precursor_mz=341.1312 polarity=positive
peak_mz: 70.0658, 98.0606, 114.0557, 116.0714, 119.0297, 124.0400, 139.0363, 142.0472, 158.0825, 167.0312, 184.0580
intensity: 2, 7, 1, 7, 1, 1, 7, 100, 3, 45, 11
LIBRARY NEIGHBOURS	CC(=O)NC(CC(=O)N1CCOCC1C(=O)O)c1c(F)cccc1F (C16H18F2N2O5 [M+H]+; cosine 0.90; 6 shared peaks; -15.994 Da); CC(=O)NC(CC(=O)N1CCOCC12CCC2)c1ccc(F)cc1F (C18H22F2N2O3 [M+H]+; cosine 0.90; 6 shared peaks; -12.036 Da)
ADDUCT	[M+H]+
NEUTRAL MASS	340.1235
FORMULA	C16H18F2N2O4
FRAGMENTS	184.0580 C9H8F2NO+; 167.0312 C9H5F2O+; 142.0472 C7H6F2N+
GROUPS	carboxylic acid, amide, benzene ring, pyrrolidine, aryl fluoride
NAME	1-[3-(2,6-difluorophenyl)-3-acetamidopropanoyl]pyrrolidine-3-carboxylic acid
SMILES	CC(=O)NC(CC(=O)N1CCC(C(=O)O)C1)c1c(F)cccc1F
INSTRUMENT	Bruker timsTOF Pro 2
COLLISION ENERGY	40 eV
CCS	177.1
